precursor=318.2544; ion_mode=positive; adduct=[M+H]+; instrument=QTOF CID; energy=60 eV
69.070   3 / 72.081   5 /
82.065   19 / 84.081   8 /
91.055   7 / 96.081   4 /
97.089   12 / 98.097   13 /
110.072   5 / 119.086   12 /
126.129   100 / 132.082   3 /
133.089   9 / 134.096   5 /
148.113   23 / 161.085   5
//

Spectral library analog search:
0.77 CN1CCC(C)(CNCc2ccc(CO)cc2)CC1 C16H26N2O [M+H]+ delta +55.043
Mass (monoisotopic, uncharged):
317.2467
Molecular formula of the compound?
C19H31N3O
Key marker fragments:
84.081 = tetrahydropyridinium (piperidine type)
Compound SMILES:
CCN1CCC(CNc2ccc(C(=O)N(CC)CC)cc2)CC1
